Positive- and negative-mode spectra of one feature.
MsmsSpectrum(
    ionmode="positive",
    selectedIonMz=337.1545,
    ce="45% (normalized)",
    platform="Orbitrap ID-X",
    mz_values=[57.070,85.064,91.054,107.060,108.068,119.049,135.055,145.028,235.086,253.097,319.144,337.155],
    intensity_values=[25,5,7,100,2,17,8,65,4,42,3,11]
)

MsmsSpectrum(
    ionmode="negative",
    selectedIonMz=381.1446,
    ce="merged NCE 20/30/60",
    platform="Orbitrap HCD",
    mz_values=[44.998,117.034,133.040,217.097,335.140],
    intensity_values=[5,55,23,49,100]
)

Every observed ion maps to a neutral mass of 336.1472 from 337.1545 as [M+H]+, 336.1464 from 381.1446 as [M+HCOO]-.
{"formula": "C20H20N2O3", "fragments": "from the [M+H]+ precursor, 253.097 C15H13N2O2+; 145.028 C9H5O2+; 119.049 C8H7O+; 107.060 C6H7N2+; 57.070 C4H9+", "smiles": "CC(C)CC(=O)Nc1ccc(NC(=O)c2cc3ccccc3o2)cc1", "name": "N-{4-[(3-methylbutanoyl)amino]phenyl}-1-benzofuran-2-carboxamide"}
